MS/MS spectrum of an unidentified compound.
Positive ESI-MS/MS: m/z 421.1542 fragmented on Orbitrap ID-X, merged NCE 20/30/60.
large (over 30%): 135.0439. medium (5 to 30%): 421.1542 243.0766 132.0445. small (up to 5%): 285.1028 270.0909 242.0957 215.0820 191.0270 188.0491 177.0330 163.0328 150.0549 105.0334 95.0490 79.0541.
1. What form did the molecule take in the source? [M+H]+
2. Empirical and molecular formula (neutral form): C19H24N4O5S
3. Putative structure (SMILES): CCn1cnc(S(=O)(=O)N2CCC(C(=O)NCc3ccc4c(c3)OCO4)CC2)c1
4. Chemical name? N-[(2H-1,3-BENZODIOXOL-5-YL)METHYL]-1-[(1-ETHYL-1H-IMIDAZOL-4-YL)SULFONYL]PIPERIDINE-4-CARBOXAMIDE
